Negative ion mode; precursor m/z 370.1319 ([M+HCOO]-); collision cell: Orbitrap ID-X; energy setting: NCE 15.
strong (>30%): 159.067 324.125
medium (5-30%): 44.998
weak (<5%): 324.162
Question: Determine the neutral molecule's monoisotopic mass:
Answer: 325.1339
Question: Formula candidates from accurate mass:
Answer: C17H16FN5O (-0.6 ppm), C9H20FN7O3S (+1.4 ppm), C19H20ClN3 (-2.7 ppm), C13H25Cl2N3O2 (+4.0 ppm), C12H19N7O2S (+4.9 ppm); 20 CHNOPSFCl formulas within 5 ppm
Question: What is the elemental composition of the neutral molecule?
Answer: C17H16FN5O
Question: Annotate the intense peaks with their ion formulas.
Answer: 324.125 C17H15FN5O-
Question: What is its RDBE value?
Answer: 12
Question: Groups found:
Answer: amide; benzene ring; aryl fluoride
Question: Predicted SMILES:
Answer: O=C(NCCc1ccc(F)cc1)c1ccc2nnc(C3CC3)n2n1
